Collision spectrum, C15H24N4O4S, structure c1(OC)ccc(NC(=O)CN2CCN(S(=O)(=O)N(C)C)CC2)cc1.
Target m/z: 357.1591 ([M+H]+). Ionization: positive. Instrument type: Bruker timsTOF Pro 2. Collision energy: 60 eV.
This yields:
70.065 26 [C4H8N+], 83.060 26 [C4H7N2+], 84.068 14 [C4H8N2+], 85.076 35 [C4H9N2+], 97.076 100 [C5H9N2+], 99.092 72 [C5H11N2+],
108.012 15 [C2H6NO2S+], 136.076 48 [C8H10NO+], 147.031 15, 162.055 33 [C9H8NO2+], 163.056 16
